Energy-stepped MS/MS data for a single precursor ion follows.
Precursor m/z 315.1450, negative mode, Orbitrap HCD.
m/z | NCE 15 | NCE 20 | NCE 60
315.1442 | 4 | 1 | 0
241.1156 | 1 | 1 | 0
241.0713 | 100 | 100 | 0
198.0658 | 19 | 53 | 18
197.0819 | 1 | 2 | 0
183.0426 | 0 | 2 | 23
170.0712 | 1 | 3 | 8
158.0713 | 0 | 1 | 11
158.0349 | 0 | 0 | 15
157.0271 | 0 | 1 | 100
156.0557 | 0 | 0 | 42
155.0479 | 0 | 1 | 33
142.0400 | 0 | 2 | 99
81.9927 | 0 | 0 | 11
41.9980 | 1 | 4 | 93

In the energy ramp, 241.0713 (C12H9N4O2-) starts as the base peak and 157.0271 (C8H3N3O-) ends as it.
1. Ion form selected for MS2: [M-H]-
2. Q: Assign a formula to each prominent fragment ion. 241.0713 C12H9N4O2-; 183.0426 C10H5N3O-; 158.0713 C9H8N3-; 158.0349 C8H4N3O-; 157.0271 C8H3N3O-; 156.0557 C9H6N3-; 155.0479 C9H5N3-; 142.0400 C8H4N3-
3. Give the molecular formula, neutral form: C16H20N4O3
4. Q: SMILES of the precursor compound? CC1Nc2cc(C#N)ccc2NC(=O)C1NC(=O)OC(C)(C)C
